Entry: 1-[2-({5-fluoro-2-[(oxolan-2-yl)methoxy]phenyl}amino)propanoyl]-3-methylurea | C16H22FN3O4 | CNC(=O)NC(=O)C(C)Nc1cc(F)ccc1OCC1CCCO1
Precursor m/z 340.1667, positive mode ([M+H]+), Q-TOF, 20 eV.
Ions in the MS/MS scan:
[309.1252:1.00] [C15H18FN2O4+]; [238.1249:0.87] [C13H17FNO2+]; [85.0660:0.77] [C5H9O+]; [225.0675:0.39] [C10H10FN2O3+]; [129.0665:0.10] [C5H9N2O2+]; [154.0672:0.10] [C8H9FNO+]; [283.1474:0.02] [C14H20FN2O3+]; [340.1678:0.02] [C16H23FN3O4+]
CCS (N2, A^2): 177.5
